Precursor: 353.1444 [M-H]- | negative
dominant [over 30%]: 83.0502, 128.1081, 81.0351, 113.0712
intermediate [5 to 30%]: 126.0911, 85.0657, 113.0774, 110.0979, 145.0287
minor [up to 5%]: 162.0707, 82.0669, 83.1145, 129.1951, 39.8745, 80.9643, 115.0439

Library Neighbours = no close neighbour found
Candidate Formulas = C18H24ClFN2O2 (+1.8 ppm), C11H18F4N8O (-6.5 ppm), C9H17F3N10O2 (+8.1 ppm), C16H26N4OS2 (-8.8 ppm); 65 CHNOPSFCl formulas within 10 ppm
Formula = C18H24ClFN2O2
Fragments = 128.1081 C7H14NO-; 83.0502 C5H7O-; 81.0351 C5H5O-
Rdbe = 7
Groups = alcohol; urea; benzene ring; aryl fluoride; aryl chloride
Smiles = CN(CC1(O)CCCC1)C(=O)NC1CC(c2ccc(F)c(Cl)c2)C1
Instrument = Bruker timsTOF Pro 2
Collision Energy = 60 eV
Ccs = 191.5
